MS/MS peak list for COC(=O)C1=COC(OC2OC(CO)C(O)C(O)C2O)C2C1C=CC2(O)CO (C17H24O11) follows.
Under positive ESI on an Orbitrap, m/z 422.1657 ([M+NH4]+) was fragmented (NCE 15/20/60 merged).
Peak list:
Small peaks, <5%: 85.0281 [C4H5O2+]
Mid-size peaks, 5-30%: 67.0540 [C5H7+] / 95.0490 [C6H7O+] / 175.0393 [C10H7O3+] / 179.0705 [C10H11O3+] / 189.0548 [C11H9O3+] / 193.0497 [C10H9O4+]
Big peaks, >30%: 91.0540 [C7H7+] / 119.0490 [C8H7O+] / 147.0441 [C9H7O2+] / 207.0654 [C11H11O4+] / 225.0762 [C11H13O5+]
